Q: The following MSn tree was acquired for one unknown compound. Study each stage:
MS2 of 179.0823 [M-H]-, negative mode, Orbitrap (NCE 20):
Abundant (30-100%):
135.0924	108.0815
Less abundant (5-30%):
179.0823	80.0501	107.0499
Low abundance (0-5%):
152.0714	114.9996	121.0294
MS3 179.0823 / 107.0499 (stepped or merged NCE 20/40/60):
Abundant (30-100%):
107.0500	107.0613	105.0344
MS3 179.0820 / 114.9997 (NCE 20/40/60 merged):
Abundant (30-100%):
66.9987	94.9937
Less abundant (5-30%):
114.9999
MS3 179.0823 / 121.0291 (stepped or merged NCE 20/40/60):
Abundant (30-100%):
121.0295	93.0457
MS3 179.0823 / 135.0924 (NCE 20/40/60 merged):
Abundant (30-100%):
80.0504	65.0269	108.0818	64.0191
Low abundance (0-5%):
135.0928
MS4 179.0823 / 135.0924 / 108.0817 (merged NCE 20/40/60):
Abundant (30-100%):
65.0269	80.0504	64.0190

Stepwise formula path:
C9H11N2O2-, minus C2H6N2 gives C7H5O2-
C9H11N2O2-, minus CO2 gives C8H11N2-, minus CHN gives C7H10N-
What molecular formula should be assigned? C9H12N2O2
Identify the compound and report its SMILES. Cn1ncc(C2CCC2)c1C(=O)O
